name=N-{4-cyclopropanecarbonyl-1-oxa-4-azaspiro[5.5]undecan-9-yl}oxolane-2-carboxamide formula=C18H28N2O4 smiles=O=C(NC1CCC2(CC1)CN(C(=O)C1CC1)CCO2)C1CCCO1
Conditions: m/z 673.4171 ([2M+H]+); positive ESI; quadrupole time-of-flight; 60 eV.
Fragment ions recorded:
71.0496:0.459 <C4H7O+>
93.0723:0.114 <C7H9+>
116.0710:0.547 <C5H10NO2+>
154.1234:0.117
208.1336:1.000
269.1853:0.104
Ion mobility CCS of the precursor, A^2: 269.4
